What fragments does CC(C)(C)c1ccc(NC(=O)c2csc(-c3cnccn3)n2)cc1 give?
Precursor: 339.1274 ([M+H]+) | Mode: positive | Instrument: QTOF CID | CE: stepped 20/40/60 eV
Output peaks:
123.0014 ... 6
162.0126 ... 21
190.0081 ... 100
283.0654 ... 30
321.1177 ... 9
339.1281 ... 33
Ion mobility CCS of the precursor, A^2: 188.7
